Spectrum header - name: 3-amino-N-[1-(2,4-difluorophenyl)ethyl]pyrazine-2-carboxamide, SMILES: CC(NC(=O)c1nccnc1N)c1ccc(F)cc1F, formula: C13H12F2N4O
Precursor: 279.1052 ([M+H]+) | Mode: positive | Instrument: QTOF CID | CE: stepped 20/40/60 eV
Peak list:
S [over 30%]: 94.0402 [C4H4N3+] 101.0388 [C8H5+] 121.0451 [C8H6F+] 122.0352 [C5H4N3O+] 139.0618 [C5H7N4O+] 141.0515 [C8H7F2+] 279.1059 [C13H13F2N4O+] | M [5 to 30%]: 67.0293 75.0232 [C6H3+] 95.0348 | W [up to 5%]: 115.0356 [C6H5F2+] 129.0450
Ion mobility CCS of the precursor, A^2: 168.2
